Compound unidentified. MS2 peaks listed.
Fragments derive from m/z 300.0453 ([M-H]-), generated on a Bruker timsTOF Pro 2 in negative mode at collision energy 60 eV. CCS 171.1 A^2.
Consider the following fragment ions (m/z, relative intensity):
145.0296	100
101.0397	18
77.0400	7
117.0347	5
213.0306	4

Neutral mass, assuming [M-H]-: 300.0453 + 1.0073 = 301.0526 Da.
Accurate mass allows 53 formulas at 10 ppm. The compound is C14H11N3O3S (+1.5 ppm, 11 rings plus double bonds).
Here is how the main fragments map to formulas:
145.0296 C9H5O2-, loss of C5H5N3OS
117.0347 C8H5O-, loss of C6H5N3O2S
101.0397 C8H5-, loss of C6H5N3O3S
Which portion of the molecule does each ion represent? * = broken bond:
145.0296 *c1cc(=O)c2ccccc2o1
Compound: CCc1nnc(NC(=O)c2cc(=O)c3ccccc3o2)s1; Formula: C14H11N3O3S
